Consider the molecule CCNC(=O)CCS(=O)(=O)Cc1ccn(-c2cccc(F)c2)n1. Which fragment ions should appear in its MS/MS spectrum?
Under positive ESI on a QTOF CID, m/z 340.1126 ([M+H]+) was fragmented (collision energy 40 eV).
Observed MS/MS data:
BEGIN PEAKS
134.040 (0.062)
135.048 (0.074)
148.056 (0.077)
175.067 (1.000) "C10H8FN2+"
END PEAKS
CCS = 174.2
